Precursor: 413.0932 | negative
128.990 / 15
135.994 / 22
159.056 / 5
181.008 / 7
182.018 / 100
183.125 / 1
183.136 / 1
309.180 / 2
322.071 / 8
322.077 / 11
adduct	[M-H]-
formula	C19H16ClFN6O2
groups	amide; urea; benzene ring; aryl fluoride; aryl chloride
smiles	Cc1c(C(=O)Nc2ccc3c(c2)N(C(N)=O)CC3)nnn1-c1ccc(Cl)cc1F
instrument	Bruker timsTOF Pro 2
collision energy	40 eV
ccs	222.8
